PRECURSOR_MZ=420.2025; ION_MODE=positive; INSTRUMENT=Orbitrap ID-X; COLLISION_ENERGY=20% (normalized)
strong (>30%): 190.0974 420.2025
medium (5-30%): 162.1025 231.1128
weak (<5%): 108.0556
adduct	[M+H]+
formula	C23H25N5O3
smiles	c1nccnc1N1CCC(C(=O)Nc2cccc(-c3cc(OC)cc(OC)c3)n2)CC1
